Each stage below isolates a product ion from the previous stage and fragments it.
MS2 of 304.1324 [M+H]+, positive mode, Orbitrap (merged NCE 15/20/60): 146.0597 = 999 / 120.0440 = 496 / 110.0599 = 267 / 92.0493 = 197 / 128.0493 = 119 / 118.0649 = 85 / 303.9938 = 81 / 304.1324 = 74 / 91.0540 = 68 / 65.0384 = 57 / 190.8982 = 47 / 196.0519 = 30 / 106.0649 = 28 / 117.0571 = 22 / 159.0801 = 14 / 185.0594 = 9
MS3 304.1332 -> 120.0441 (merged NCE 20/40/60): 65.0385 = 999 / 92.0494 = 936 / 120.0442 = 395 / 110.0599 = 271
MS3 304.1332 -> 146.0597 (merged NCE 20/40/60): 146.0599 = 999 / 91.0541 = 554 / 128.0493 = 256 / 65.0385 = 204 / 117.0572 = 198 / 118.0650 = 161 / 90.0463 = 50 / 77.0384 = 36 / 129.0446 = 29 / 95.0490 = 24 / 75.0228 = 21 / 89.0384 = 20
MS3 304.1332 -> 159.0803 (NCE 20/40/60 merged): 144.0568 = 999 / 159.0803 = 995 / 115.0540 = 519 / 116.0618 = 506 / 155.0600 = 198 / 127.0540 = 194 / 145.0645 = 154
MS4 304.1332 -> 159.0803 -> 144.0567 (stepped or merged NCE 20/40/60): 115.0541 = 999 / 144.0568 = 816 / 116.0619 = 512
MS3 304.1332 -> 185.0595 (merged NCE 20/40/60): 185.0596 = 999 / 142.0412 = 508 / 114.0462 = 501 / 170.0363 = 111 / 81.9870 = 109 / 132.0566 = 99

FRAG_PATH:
C20H18NO2+ -(C11H10O)-> C9H8NO+
C20H18NO2+ -(C9H7NO)-> C11H11O+ -(CH3)-> C10H8O+
- Candidate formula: C20H17NO2
- Write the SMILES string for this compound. COc1ccc2ccccc2c1C=Nc1cccc(C(C)=O)c1
